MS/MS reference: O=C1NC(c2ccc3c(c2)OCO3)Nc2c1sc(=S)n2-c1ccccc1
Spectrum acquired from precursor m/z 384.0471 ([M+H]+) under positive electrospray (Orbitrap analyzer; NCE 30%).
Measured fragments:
high (over 30%): 150.0549	234.9995	367.0201 | mid (5 to 30%): 176.0343 | low (up to 5%): 253.0104	339.0252	384.0456
